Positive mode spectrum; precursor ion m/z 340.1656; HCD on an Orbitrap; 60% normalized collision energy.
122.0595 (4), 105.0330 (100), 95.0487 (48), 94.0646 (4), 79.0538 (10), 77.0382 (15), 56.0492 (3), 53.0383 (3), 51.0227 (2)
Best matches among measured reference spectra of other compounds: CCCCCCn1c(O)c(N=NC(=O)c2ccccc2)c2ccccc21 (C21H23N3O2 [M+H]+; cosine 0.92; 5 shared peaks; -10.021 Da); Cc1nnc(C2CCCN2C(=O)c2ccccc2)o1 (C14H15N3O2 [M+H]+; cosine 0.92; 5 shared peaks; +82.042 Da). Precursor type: [M+H]+. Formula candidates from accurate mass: C19H21N3O3 (+0.1 ppm), C11H25N5O5S (+2.0 ppm), C14H30ClN3S2 (+4.0 ppm); 22 CHNOPSFCl formulas within 5 ppm. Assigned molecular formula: C19H21N3O3. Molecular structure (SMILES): CCc1cc(C(=O)N2CCN(C(=O)c3ccccc3)CC2)cc(=O)[nH]1.
